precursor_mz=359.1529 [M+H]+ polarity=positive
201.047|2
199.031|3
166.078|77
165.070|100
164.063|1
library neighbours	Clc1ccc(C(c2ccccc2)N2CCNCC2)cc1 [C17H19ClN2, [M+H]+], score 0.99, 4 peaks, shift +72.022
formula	C20H23ClN2O2
precursor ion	C20H24ClN2O2+
fragments	166.078 C13H10+, 165.070 C13H9+
smiles	c1ccc(Cl)c(C(c2ccccc2)N2CCN(CCC(=O)O)CC2)c1
instrument	Bruker timsTOF Pro 2
collision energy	60 eV
ccs	189.2
